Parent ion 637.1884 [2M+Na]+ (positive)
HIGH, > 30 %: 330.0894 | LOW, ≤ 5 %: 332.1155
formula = C14H17N3O3S
instrument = Bruker timsTOF Pro 2
collision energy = 60 eV
ccs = 237.4
